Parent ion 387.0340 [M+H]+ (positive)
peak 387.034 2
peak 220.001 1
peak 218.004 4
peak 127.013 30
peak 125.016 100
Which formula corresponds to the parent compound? C16H16Cl2N2O3S
Which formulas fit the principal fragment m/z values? 218.004 C8H9ClNO2S+
Please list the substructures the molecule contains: amide; sulfonamide; benzene ring; aryl chloride
Molecular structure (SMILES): CN(CC(=O)NCc1ccc(Cl)cc1)S(=O)(=O)c1ccc(Cl)cc1
State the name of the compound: N-[(4-chlorophenyl)methyl]-2-(N-methyl-4-chlorobenzenesulfonamido)acetamide
Instrument: Bruker timsTOF Pro 2
Which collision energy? 20 eV
Collision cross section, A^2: 192.3
